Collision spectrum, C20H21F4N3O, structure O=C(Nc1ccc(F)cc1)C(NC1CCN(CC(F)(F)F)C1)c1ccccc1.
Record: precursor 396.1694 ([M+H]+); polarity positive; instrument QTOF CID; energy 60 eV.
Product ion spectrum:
83.0107 | 10,
91.0549 | 68,
95.0298 | 38,
110.0217 | 56,
122.0407 | 100,
150.0357 | 80,
150.0532 | 35,
152.0690 | 53,
180.0817 | 5,
185.0657 | 4,
198.0721 | 4,
200.0876 | 75
Ion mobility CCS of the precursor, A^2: 191.2
